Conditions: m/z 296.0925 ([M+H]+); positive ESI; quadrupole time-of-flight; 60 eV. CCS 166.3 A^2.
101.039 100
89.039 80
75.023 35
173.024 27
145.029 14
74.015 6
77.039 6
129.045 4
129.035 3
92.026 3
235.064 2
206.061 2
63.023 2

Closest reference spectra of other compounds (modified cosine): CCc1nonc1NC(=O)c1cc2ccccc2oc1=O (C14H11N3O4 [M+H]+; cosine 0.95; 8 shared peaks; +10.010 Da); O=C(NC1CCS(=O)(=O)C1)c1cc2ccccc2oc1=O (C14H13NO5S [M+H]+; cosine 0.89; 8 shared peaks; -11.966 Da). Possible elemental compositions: C17H13NO4 (+2.6 ppm), C10H15F6NS (+7.7 ppm), C7H15Cl2N9 (+8.4 ppm); 41 CHNOPSFCl formulas within 10 ppm. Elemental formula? C17H13NO4. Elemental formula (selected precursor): C17H14NO4+. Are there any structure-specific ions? 77.039 = phenyl. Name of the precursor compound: N-(3-methoxyphenyl)-2-oxo-2H-chromene-3-carboxamide. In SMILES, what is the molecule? COc1cccc(NC(=O)c2cc3ccccc3oc2=O)c1.
